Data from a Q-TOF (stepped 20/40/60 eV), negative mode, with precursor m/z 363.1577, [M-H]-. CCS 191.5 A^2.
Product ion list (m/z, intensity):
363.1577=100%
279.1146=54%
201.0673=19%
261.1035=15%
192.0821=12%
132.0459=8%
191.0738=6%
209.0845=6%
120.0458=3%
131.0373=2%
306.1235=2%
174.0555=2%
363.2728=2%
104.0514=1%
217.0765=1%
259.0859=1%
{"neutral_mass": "364.1648", "precursor_ion": "C19H19N6O2-", "fragments": "279.1146 C17H15N2O2-; 261.1035 C17H13N2O-; 201.0673 C11H9N2O2-; 192.0821 C14H10N-; 132.0459 C8H6NO-", "formula": "C19H20N6O2", "rdbe": "13", "groups": "amide; benzene ring", "name": "3-benzamido-4-methyl-N-[1-(1-methyl-1H-1,2,3,4-tetrazol-5-yl)ethyl]benzamide", "smiles": "Cc1ccc(C(=O)NC(C)c2nnnn2C)cc1NC(=O)c1ccccc1"}
